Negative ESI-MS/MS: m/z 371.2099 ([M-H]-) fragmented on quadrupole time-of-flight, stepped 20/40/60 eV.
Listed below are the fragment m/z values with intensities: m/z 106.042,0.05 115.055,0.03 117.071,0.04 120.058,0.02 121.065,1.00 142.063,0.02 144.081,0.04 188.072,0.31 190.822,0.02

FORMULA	C20H28N4O3
SMILES	Cc1cc(C)cc(OCCNC(=O)N2CCOC(C)(c3cnn(C)c3)C2)c1
